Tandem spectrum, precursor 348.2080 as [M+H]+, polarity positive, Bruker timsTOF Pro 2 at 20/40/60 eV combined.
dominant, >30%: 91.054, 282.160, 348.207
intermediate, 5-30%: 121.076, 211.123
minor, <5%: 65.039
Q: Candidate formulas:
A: C22H25N3O (+2.8 ppm), C16H27F2N3O3 (-3.8 ppm), C12H23F2N9O (+3.9 ppm); 26 CHNOPSFCl formulas within 10 ppm
Q: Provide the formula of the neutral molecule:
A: C22H25N3O
Q: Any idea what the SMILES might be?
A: O=C(NC1CCCc2c1cnn2Cc1ccccc1)C1CC2C=CC1C2
